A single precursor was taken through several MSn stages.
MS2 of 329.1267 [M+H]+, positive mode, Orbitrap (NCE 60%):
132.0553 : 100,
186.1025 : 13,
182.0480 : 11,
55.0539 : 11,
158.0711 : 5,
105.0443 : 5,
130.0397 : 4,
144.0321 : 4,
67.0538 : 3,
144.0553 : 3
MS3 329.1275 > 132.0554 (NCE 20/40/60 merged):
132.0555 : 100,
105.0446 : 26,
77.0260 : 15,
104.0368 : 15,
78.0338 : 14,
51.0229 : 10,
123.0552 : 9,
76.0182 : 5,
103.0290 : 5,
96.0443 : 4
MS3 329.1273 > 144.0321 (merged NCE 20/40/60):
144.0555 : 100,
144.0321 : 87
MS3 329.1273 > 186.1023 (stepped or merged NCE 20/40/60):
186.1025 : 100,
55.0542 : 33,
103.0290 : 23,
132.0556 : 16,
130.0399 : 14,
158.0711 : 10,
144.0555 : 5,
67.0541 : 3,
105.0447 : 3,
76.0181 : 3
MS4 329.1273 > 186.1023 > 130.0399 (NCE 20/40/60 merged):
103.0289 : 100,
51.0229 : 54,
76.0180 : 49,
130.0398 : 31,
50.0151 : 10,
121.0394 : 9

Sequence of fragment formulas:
C16H18ClN6+ -(C9H12ClN3)-> C7H6N3+
C16H18ClN6+ -(C11H11N3)-> C5H7ClN3+
C16H18ClN6+ -(C5H6ClN3)-> C11H12N3+ -(C4H8)-> C7H4N3+
Formula: C16H17ClN6
Candidate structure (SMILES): CN(c1ncc(Cl)cn1)C1CCN(c2ccnc(C#N)c2)CC1
